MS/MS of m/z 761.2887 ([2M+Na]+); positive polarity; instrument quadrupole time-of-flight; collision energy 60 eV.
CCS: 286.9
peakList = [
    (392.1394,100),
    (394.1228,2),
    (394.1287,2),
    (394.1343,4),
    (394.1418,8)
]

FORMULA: C20H23N3O2S
